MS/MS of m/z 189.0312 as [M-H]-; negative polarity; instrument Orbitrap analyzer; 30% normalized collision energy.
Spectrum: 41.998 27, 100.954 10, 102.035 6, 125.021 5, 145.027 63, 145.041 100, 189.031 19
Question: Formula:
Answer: C9H6N2O3
Question: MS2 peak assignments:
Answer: 145.041 C8H5N2O-
Question: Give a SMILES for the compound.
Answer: O=C(O)c1ccc(-c2ncno2)cc1
